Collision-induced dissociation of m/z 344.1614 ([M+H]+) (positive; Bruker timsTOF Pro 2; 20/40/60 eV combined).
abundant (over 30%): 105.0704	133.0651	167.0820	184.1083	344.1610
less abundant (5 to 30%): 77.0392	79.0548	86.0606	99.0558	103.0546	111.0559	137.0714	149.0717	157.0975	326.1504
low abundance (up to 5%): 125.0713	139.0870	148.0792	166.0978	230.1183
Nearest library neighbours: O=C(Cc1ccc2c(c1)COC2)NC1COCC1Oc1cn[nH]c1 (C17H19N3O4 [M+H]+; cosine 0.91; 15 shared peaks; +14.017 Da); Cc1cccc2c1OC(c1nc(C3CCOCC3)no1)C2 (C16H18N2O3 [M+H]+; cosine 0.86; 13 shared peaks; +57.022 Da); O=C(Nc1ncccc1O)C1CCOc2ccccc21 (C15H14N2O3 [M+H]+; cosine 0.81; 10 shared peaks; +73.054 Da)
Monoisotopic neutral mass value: 343.1532
Candidate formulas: C18H21N3O4 (+2.7 ppm), C18H21F4NO (-5.3 ppm), C15H25N3O4S (-7.2 ppm); 51 CHNOPSFCl formulas within 10 ppm
Deduce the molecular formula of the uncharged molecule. C18H21N3O4
IHD? 10
Top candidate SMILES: Cn1cc(OC2COCC2NC(=O)Cc2ccc3c(c2)COC3)cn1
